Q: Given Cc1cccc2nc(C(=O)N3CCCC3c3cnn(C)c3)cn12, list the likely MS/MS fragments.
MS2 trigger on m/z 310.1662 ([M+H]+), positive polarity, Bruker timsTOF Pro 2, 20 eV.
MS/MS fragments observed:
**>30%** 135.0920, 159.0557, 228.1140, 310.1663
**<5%** 176.0820, 188.0822
